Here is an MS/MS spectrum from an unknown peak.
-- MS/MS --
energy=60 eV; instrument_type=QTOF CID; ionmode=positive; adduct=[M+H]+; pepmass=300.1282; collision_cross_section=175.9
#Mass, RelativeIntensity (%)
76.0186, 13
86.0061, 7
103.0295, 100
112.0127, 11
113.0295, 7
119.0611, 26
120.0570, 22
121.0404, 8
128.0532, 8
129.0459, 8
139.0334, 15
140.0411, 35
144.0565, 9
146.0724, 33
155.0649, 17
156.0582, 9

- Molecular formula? C15H17N5S
- Predicted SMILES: CCc1cnc(N2CCN(c3ccc(C#N)cn3)CC2)s1
